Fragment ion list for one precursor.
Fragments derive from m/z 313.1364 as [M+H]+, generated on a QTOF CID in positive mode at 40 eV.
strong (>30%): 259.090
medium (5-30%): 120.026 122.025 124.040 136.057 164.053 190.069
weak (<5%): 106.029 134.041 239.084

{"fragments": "259.090 C11H13F2N2O3+; 239.084 C11H12FN2O3+; 164.053 C6H8F2NO2+; 136.057 C5H8F2NO+; 120.026 C4H4F2NO+; 106.029 C6H4NO+", "formula": "C15H18F2N2O3", "groups": "amide, pyridine", "smiles": "O=C(c1ccc(OCC2CC2)nc1)N1CCOCC(F)(F)C1"}
